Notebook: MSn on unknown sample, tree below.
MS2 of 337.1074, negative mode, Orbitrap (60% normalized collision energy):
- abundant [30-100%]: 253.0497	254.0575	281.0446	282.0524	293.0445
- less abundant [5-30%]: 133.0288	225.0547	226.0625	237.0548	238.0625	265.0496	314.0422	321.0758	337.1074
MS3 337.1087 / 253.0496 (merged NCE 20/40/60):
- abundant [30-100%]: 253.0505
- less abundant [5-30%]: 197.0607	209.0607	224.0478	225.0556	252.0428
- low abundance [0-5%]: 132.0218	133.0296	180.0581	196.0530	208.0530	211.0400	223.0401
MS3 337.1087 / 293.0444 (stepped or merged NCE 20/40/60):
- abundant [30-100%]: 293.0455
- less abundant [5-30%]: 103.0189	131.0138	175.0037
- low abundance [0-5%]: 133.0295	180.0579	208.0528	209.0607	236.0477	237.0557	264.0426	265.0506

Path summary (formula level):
C20H17O5-, minus C5H8O gives C15H9O4-
C20H17O5-, minus C3H8 gives C17H9O5-
{"adduct": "[M-H]-", "formula": "C20H18O5", "name": "Wighteone", "smiles": "CC(C)=CCc1c(O)cc2occ(-c3ccc(O)cc3)c(=O)c2c1O", "main_family": "Fabaceae"}
